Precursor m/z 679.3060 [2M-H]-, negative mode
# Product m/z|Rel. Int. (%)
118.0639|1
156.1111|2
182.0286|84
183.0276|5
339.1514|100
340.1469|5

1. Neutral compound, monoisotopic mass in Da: 340.1569
2. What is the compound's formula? C15H24N4O3S
3. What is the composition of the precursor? C30H47N8O6S2-
4. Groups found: tertiary amine; sulfonamide; urea; benzene ring; piperidine
5. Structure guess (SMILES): CN1CCCC(NC(=O)NCCc2ccc(S(N)(=O)=O)cc2)C1
6. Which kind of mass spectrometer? Bruker timsTOF Pro 2
7. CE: stepped 20/40/60 eV
8. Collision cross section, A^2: 251.0
